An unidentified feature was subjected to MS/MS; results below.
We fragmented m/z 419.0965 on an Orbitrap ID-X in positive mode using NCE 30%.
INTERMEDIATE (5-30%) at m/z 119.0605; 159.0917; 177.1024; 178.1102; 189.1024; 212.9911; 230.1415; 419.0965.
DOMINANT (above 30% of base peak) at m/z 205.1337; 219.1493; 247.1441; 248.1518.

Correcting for [M+H]+, the parent compound comes out at 419.0965 - 1.0073 = 418.0892 Da.
Elemental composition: C20H23BrN2O3, 0.0 ppm, RDBE 10.
Candidate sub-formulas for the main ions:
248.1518 C14H20N2O2+, loss of C6H4BrO
247.1441 C14H19N2O2+, loss of C6H5BrO
230.1415 C14H18N2O+, loss of C6H6BrO2
219.1493 C13H19N2O+, loss of C7H5BrO2
205.1337 C12H17N2O+, loss of C8H7BrO2
189.1024 C11H13N2O+, loss of C9H11BrO2
178.1102 C10H14N2O+, loss of C10H10BrO2
177.1024 C10H13N2O+, loss of C10H11BrO2
159.0917 C10H11N2+, loss of C10H13BrO3
Explained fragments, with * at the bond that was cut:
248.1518 *C(C)(C)C(=O)Nc1ccccc1N1CCOCC1
247.1441 *C(C)(C)C(=O)Nc1ccccc1N1CCOCC1
178.1102 *Nc1ccccc1N1CCOCC1
177.1024 *Nc1ccccc1N1CCOCC1
Spectrum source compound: CC(C)(Oc1ccc(Br)cc1)C(=O)Nc1ccccc1N1CCOCC1, C20H23BrN2O3.
